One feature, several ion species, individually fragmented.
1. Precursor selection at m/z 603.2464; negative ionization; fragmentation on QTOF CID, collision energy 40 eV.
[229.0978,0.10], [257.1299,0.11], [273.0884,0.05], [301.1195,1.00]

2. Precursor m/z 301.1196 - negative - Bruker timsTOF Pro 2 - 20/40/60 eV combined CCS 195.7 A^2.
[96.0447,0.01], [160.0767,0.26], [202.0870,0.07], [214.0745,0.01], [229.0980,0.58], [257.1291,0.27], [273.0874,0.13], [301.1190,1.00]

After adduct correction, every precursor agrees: 302.1268 from 603.2464 as [2M-H]-, 302.1269 from 301.1196 as [M-H]-.
Question: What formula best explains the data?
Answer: C16H18N2O4
Question: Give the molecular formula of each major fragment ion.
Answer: from the [2M-H]- precursor, 301.1195 C16H17N2O4-; 273.0884 C14H13N2O4-; 257.1299 C15H17N2O2-; 229.0978 C13H13N2O2-
Question: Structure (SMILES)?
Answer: O=C(NC1(C(=O)O)CCC1)c1ccc(N2CCCC2=O)cc1
